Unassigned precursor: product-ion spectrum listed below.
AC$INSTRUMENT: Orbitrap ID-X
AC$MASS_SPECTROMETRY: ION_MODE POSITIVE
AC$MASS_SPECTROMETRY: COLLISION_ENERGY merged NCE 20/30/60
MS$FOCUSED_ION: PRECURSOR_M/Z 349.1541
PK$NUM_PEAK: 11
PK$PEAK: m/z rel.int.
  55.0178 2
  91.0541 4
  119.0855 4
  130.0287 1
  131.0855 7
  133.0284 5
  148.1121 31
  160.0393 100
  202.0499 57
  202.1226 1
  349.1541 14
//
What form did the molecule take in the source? [M+H]+
Best-fit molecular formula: C21H20N2O3
Which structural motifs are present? amide; imide; benzene ring
Compound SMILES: CC1CN(C(=O)CCN2C(=O)c3ccccc3C2=O)Cc2ccccc21
